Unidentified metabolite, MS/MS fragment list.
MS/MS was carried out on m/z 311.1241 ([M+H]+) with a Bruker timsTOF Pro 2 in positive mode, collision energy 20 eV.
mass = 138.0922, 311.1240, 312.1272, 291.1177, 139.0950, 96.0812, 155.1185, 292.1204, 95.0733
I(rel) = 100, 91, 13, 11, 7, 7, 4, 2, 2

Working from [M+H]+: M = 311.1241 - 1.0073 = 310.1168 Da.
Elemental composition C12H20F2N2O3S (+1.8 ppm, RDBE 3), picked from 46 formulas within 10 ppm.
Working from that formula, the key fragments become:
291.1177 C12H20FN2O3S+, loss of hydrogen fluoride (FH)
155.1185 C8H15N2O+, loss of C4H6F2O2S
96.0812 C6H10N+, loss of C6H11F2NO3S
Structure: Cc1noc(C)c1CC(C)NS(=O)(=O)CCC(C)(F)F (C12H20F2N2O3S).
